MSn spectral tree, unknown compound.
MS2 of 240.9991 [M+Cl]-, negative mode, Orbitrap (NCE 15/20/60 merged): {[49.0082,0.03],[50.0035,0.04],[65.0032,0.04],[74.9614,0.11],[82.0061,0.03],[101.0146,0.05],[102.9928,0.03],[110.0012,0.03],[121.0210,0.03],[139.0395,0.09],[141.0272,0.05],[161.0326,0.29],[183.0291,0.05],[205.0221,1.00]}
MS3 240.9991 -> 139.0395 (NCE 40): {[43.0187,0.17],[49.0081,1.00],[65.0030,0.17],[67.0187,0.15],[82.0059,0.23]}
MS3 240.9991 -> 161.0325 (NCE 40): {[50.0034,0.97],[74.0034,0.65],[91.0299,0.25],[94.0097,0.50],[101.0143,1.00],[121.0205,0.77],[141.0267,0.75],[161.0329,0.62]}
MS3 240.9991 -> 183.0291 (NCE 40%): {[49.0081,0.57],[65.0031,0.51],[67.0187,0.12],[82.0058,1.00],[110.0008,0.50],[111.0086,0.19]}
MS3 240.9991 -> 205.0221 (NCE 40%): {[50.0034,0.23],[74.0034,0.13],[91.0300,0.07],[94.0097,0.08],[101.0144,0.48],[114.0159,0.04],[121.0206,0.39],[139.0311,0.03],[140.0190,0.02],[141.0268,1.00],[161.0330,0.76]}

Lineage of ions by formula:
C7H5ClF3N2O2- -(CHClO2)-> C6H4F3N2-
C7H5ClF3N2O2- -(ClH)-> C7H4F3N2O2-
Formula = C7H5F3N2O2
Smiles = Nc1ccc(C(F)(F)F)nc1C(=O)O
